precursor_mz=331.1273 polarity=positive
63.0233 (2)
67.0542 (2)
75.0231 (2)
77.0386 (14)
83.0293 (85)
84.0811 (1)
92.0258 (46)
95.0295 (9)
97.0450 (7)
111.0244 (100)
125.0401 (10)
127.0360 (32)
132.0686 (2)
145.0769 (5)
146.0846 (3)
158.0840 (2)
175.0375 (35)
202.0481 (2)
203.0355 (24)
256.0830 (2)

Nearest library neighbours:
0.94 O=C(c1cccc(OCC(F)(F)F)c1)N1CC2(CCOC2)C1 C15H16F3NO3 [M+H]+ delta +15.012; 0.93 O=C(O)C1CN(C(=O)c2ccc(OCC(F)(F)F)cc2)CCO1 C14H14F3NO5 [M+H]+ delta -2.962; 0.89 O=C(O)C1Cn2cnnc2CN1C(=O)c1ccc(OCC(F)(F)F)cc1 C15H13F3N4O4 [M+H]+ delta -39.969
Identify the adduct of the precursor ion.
[M+H]+
Formula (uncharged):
C15H17F3N2O3
Which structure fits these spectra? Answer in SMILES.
O=C1CCCC(CNC(=O)c2cccc(OCC(F)(F)F)c2)N1
Which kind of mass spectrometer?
Bruker timsTOF Pro 2
Collision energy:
60 eV
CCS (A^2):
180.1
